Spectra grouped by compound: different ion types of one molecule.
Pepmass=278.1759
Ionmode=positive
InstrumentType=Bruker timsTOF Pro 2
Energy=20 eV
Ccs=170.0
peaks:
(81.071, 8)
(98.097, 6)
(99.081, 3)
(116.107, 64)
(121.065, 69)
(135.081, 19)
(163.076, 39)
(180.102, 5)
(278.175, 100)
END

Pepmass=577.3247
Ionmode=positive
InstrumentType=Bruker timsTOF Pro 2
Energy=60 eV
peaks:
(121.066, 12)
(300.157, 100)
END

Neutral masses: 277.1686 from 278.1759 as [M+H]+, 277.1677 from 577.3247 as [2M+Na]+.
Formula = C16H23NO3
Fragments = from the [M+H]+ precursor, 163.076 C10H11O2+; 135.081 C9H11O+; 121.065 C8H9O+; 116.107 C6H14NO+; 81.071 C6H9+
Smiles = COc1ccccc1CCC(=O)NC1CCC(O)CC1
Name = N-(4-hydroxycyclohexyl)-3-(2-methoxyphenyl)propanamide
